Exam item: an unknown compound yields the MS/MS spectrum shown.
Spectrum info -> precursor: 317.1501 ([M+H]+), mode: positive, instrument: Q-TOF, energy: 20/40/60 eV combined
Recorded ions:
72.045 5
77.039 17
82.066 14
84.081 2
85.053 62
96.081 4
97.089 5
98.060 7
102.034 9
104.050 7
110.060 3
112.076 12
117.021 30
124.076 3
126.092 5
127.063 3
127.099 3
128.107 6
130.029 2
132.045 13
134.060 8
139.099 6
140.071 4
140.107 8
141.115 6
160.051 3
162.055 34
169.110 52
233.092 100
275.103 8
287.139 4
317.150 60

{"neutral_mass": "316.1423", "precursor_ion": "C17H21N2O4+", "fragments": "233.092 C12H13N2O3+; 169.110 C9H15NO2+; 162.055 C9H8NO2+; 117.021 C7H3NO+; 85.053 C4H7NO+", "diagnostic_ions": "77.039 = phenyl", "formula": "C17H20N2O4", "rdbe": "9", "groups": "amide, methoxy, nitrile, benzene ring, morpholine", "smiles": "COc1cc(OCC(=O)N2CCOCC2C2CC2)ccc1C#N", "name": "4-[2-(3-cyclopropylmorpholin-4-yl)-2-oxoethoxy]-2-methoxybenzonitrile"}
